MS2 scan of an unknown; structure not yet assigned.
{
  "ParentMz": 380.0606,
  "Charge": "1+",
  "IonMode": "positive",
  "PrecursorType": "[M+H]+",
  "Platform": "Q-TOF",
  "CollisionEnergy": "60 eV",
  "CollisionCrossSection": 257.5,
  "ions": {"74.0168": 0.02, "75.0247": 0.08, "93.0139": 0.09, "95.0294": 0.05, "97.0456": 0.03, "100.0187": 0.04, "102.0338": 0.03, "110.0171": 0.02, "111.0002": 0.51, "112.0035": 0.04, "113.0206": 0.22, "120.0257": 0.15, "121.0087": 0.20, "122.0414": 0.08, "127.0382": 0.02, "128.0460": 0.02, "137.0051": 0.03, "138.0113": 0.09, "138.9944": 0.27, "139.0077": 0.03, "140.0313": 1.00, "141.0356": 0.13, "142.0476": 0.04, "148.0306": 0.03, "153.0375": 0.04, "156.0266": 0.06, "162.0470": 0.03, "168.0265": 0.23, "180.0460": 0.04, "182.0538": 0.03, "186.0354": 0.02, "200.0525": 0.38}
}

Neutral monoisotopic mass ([M+H]+): 380.0606 - 1.0073 = 379.0533 Da
Accurate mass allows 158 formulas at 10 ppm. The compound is C17H12ClF2N3O3 (-0.5 ppm, 12 rings plus double bonds).
What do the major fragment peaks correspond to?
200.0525 C9H8F2NO2+, loss of C8H5ClN2O
168.0265 C8H4F2NO+, loss of C9H9ClN2O2
156.0266 C7H4F2NO+, loss of C10H9ClN2O2
140.0313 C7H4F2N+, loss of C10H9ClN2O3
121.0087 C7H2FO+, loss of C10H11ClFN3O2
113.0206 C6H3F2+, loss of C11H10ClN3O3
93.0139 C6H2F+, loss of C11H11ClFN3O3
Substructures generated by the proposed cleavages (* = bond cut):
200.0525 *CNc1cc(C(=O)OC)c(F)cc1F
168.0265 *CNc1cc(C(*)=O)c(F)cc1F
156.0266 *Nc1cc(C(*)=O)c(F)cc1F
140.0313 *CNc1cc(*)c(F)cc1F
The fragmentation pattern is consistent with COC(=O)c1cc(NCc2noc(-c3cccc(Cl)c3)n2)c(F)cc1F, formula C17H12ClF2N3O3.
